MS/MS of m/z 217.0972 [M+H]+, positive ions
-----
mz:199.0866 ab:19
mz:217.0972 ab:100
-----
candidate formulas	C12H12N2O2 (+0.2 ppm), C9H16ClF3 (+3.1 ppm), C7H15F3N2S (-4.1 ppm), C7H13ClN6 (+4.2 ppm)
formula	C12H12N2O2
fragments	199.0866 C12H11N2O+
neutral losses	H2O (water) to 199.0866
smiles	Cc1ccc(-n2nc(C(=O)O)cc2C)cc1
instrument	Orbitrap ID-X
collision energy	NCE 20
